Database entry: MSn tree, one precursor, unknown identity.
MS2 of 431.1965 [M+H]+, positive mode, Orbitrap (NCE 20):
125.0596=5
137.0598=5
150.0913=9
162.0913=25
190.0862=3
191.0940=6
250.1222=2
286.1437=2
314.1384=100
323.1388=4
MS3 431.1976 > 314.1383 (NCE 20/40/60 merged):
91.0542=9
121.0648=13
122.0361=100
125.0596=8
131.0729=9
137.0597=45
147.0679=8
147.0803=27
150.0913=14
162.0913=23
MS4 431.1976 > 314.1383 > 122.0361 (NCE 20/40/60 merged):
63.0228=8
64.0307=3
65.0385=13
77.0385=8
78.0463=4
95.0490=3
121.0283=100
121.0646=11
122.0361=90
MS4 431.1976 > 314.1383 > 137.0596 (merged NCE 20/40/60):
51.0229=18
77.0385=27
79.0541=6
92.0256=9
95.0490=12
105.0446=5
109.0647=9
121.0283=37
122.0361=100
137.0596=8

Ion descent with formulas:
C26H27N2O4+ -(C8H7N)-> C18H20NO4+ -(C11H14NO2)-> C7H6O2+
C26H27N2O4+ -(C8H7N)-> C18H20NO4+ -(C10H11NO2)-> C8H9O2+
Assigned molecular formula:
C26H26N2O4
Putative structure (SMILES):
COc1ccc(C(CNC(=O)COc2ccccc2OC)c2c[nH]c3ccccc23)cc1
Compound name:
N-[2-(1H-indol-3-yl)-2-(4-methoxyphenyl)ethyl]-2-(2-methoxyphenoxy)acetamide
